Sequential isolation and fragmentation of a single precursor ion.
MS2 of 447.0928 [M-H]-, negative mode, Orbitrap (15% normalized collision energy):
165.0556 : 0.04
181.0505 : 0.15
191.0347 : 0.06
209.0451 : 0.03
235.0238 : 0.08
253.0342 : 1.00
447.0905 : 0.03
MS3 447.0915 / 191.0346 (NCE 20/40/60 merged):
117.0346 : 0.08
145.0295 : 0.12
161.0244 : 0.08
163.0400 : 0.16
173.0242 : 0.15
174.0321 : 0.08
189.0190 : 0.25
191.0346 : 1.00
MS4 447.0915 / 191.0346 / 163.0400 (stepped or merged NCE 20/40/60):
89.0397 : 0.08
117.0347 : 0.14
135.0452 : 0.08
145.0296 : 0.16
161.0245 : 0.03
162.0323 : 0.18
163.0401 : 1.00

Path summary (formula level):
C21H19O11-, minus C11H12O7 gives C10H7O4-, minus CO gives C9H7O3-
Q: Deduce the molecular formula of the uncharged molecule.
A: C21H20O11
Q: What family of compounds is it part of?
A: Hydroxycinnamic acids and derivatives
Q: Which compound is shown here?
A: Cimicifugic acid B
Q: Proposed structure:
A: C(=O)(C=Cc1ccc(OC)c(O)c1)OC(C(=O)O)C(O)(Cc1ccc(O)c(O)c1)C(=O)O
